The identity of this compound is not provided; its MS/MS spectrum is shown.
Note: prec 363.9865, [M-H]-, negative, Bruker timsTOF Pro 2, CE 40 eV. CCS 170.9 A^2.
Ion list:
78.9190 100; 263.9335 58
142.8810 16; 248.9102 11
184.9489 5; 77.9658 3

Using [M-H]-, the arithmetic 363.9865 + 1.0073 gives 364.9938 Da for M.
The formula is C12H16BrNO5S (+1.4 ppm, RDBE 5).
Key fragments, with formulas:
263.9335 C7H7BrNO3S-, loss of C5H8O2
248.9102 C6H4BrNO3S-, loss of C6H11O2
78.9190 Br-, loss of C12H15NO5S; bromide
77.9658 NO2S-, loss of C12H15BrO3
Product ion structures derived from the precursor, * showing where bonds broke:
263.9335 *NS(=O)(=O)c1ccc(OC)cc1Br
248.9102 *NS(=O)(=O)c1ccc(O*)cc1Br
77.9658 *NS(*)(=O)=O
The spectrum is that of (2R)-2-(2-bromo-4-methoxybenzenesulfonamido)-3-methylbutanoic acid, C12H16BrNO5S, SMILES COc1ccc(S(=O)(=O)NC(C(=O)O)C(C)C)c(Br)c1.
